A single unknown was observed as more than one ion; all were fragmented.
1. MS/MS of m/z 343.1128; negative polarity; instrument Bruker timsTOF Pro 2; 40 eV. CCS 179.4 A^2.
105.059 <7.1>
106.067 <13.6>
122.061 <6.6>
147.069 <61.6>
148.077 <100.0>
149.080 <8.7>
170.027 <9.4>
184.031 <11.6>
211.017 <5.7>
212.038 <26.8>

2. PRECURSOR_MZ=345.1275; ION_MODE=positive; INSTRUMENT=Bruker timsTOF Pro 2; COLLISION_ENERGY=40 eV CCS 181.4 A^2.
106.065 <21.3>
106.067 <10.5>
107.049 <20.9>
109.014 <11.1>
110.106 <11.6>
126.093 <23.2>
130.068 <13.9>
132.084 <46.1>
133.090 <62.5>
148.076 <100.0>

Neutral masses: 344.1201 from 343.1128 as [M-H]-, 344.1202 from 345.1275 as [M+H]+.
{"formula": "C18H20N2O3S", "fragments": "from the [M+H]+ precursor, 148.076 C9H10NO+, 133.090 C9H11N+, 106.065 C7H8N+", "smiles": "c1(C)ccc(S(=O)(=O)NC2CC2c2ccccc2)cc1NC(C)=O"}
